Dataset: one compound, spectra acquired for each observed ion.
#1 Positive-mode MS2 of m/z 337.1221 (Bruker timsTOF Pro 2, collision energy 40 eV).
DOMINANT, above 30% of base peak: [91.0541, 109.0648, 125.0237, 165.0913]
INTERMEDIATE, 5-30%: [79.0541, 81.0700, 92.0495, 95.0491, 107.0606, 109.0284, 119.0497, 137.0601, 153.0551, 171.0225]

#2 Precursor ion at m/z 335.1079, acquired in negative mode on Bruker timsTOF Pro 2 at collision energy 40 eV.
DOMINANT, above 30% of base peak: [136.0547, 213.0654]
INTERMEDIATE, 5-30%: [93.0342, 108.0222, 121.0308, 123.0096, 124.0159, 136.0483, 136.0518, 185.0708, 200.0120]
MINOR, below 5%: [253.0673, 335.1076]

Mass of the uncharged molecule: 336.1148 from 337.1221 as [M+H]+; 336.1152 from 335.1079 as [M-H]-.
Question: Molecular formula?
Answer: C16H20N2O4S
Question: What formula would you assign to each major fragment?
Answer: from the [M+H]+ precursor, 165.0913 C10H13O2+, 137.0601 C8H9O2+, 109.0648 C7H9O+, 92.0495 C6H6N+, 91.0541 C7H7+
Question: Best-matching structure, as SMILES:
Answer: CCOc1ccc(S(=O)(=O)NCc2ccccn2)cc1OCC
